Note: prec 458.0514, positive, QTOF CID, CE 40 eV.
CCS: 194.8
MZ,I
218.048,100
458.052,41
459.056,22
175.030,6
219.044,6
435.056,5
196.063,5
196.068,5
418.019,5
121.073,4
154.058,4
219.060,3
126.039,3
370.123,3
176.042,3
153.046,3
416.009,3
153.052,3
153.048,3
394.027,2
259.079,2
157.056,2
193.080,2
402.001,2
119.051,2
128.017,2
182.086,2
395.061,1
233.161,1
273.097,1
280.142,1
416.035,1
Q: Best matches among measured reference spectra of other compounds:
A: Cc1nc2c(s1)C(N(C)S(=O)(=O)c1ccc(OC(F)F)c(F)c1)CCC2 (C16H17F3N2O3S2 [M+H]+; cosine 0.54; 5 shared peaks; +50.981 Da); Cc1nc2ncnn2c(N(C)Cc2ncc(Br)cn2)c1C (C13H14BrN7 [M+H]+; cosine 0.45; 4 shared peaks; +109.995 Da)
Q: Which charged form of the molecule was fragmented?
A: [M+Na]+
Q: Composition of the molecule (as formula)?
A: C19H22BrN3O2S
Q: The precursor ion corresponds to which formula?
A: C19H22BrN3NaO2S+
Q: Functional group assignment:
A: amide, aniline nitrogen, benzene ring, thiazole, aryl bromide
Q: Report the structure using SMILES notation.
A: CC(=O)N(c1nc(CN2CC(C)Oc3cc(C)c(Br)cc32)cs1)C1CC1
